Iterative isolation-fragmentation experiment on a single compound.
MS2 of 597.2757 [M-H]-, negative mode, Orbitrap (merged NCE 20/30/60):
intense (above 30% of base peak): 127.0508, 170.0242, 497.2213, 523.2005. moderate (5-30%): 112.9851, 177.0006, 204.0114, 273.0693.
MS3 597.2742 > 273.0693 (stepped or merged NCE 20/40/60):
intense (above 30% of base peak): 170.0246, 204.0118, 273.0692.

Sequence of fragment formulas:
C31H41N4O6S- -(C17H28N2O4)-> C14H13N2O2S-
FORMULA	C31H42N4O6S
NAME	cIAP1 ligand 1
SMILES	CC(C(=O)NC(C(=O)N1CCCC1c1nc(C(=O)c2cccc(O)c2)cs1)C1CCCCC1)N(C)C(=O)OC(C)(C)C
